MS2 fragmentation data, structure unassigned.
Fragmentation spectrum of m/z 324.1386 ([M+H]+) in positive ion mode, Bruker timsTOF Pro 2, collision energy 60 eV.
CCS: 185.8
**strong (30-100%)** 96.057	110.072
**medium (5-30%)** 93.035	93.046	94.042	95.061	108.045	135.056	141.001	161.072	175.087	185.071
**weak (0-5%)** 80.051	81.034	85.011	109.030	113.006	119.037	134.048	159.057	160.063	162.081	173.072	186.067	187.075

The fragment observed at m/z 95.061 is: C5H7N2+
Loss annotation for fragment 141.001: C9H17N3O
What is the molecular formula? C15H21N3O3S
What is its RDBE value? 7
Identify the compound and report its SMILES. Cc1n[nH]c(NS(=O)(=O)c2ccc(OCC(C)C)cc2)c1C
Chemical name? N-(3,4-dimethyl-1H-pyrazol-5-yl)-4-(2-methylpropoxy)benzene-1-sulfonamide
